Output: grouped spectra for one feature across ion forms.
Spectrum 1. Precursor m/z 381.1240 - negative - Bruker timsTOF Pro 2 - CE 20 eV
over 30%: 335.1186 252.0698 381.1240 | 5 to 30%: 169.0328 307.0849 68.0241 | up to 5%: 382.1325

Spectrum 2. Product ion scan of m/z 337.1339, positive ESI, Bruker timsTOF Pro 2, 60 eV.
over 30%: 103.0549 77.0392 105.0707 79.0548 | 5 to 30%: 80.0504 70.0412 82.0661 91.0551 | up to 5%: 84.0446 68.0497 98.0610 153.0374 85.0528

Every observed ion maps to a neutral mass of 336.1258 from 381.1240 as [M+HCOO]-; 336.1266 from 337.1339 as [M+H]+.
Formula: C15H20N4O3S
Fragments: from the [M+H]+ precursor, 105.0707 C8H9+; 103.0549 C8H7+; 80.0504 C5H6N+; 79.0548 C6H7+; 77.0392 C6H5+
Smiles: CCc1cccc(S(=O)(=O)N2CCC(O)(Cn3ccnn3)C2)c1
